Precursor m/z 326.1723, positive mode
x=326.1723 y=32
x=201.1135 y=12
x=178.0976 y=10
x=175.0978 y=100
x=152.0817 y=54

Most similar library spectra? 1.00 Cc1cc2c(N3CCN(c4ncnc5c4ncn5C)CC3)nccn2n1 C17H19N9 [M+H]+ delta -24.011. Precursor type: [M+H]+. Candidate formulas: C16H19N7O (-0.3 ppm), C16H27N3S2 (+1.2 ppm), C13H28NO6P (-1.2 ppm), C15H23F4NO2 (-4.5 ppm); 17 CHNOPSFCl formulas within 5 ppm. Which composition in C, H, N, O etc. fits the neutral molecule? C16H19N7O. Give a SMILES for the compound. COc1ccnc(N2CCN(c3nccn4nc(C)cc34)CC2)n1. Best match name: 4-methoxy-2-(4-{2-methylpyrazolo[1,5-a]pyrazin-4-yl}piperazin-1-yl)pyrimidine. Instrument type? Orbitrap ID-X. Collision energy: NCE 30%.
